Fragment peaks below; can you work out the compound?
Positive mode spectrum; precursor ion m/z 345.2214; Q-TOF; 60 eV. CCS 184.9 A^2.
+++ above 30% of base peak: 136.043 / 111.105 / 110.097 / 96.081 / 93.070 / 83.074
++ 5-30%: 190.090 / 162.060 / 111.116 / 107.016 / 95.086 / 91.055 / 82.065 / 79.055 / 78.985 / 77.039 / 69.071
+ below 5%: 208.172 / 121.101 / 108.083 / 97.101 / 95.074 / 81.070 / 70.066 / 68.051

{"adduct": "[M+H]+", "formula": "C17H32N2O3S", "smiles": "CC1CCC(CC(=O)NC2CCN(CCS(C)(=O)=O)CC2)CC1"}
